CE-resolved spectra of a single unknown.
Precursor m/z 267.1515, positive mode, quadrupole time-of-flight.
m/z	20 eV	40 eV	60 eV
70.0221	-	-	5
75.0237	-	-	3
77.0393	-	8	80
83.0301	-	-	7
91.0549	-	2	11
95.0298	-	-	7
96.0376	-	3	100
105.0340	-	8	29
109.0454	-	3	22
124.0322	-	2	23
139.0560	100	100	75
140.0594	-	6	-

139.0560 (C8H8FO+) is most intense at low collision energy but is overtaken by 96.0376 (C6H5F+) at high collision energy.
1. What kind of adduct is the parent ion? [M+H]+
2. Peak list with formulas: 139.0560 C8H8FO+, 124.0322 C7H5FO+, 109.0454 C7H6F+, 105.0340 C7H5O+, 96.0376 C6H5F+
3. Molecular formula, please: C14H19FN2O2
4. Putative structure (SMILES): COc1ccc(CNC2CCCCNC2=O)cc1F
